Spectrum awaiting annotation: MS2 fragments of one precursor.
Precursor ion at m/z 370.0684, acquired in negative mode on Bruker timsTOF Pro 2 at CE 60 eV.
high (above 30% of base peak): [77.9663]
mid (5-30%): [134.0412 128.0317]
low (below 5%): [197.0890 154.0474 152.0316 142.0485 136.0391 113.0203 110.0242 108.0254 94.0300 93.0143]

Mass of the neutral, [M-H]- basis: 370.0684 + 1.0073 = 371.0757 Da
Accurate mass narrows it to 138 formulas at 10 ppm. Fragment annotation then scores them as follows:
C14H13F3N5O2P -0.6 ppm, 100%
C15H13ClF3N5O -1.1 ppm, 100%
C18H17N3O2S2 -1.5 ppm, 100%
C15H15F2N3O4S +1.5 ppm, 100%
C18H12ClF2N5 +2.0 ppm, 100%
NOTE: C15H15F2N3O4S and C18H17N3O2S2 tie on coverage -> reporting C15H15F2N3O4S (+1.5 ppm, RDBE 9)
Breaking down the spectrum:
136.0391 C7H6NO2-, loss of C8H8F2N2O2S
134.0412 C8H5FN-, loss of C7H9FN2O4S
128.0317 C6H4F2N-, loss of C9H10N2O4S
113.0203 C6H3F2-, loss of C9H11N3O4S
77.9663 NO2S-, loss of C15H14F2N2O2
It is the C15H15F2N3O4S compound drawn as NS(=O)(=O)c1ccc(C(=O)N2CCN(c3cc(F)ccc3F)CC2)o1.
